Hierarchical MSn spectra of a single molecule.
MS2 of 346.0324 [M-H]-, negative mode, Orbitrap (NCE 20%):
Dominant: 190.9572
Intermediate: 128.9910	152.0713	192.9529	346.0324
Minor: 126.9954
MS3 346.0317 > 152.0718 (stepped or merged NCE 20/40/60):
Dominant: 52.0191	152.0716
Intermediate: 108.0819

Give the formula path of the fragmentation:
C14H14ClFNO4S- -(C6H4ClFO2S)-> C8H10NO2-
{"formula": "C14H15ClFNO4S", "smiles": "O=C(O)C1C2CCCC2CN1S(=O)(=O)c1cccc(Cl)c1F"}
